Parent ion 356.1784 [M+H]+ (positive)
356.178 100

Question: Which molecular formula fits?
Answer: C20H25N3OS
Question: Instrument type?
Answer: Orbitrap ID-X
Question: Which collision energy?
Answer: 20% (normalized)
